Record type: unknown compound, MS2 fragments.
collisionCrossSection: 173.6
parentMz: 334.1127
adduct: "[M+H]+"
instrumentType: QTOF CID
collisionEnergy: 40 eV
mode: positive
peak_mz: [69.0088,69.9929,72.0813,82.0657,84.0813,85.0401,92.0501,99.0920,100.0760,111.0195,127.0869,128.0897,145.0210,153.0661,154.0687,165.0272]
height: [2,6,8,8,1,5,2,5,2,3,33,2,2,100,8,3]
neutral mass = 333.1049
precursor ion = C12H15F3N5O3+
fragments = 153.0661 C7H9N2O2+, 127.0869 C6H11N2O+, 82.0657 C5H8N+
formula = C12H14F3N5O3
rdbe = 7
groups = urea, trifluoromethyl
smiles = CC(C)c1cc(NC(=O)NC(C)c2nc(C(F)(F)F)no2)no1
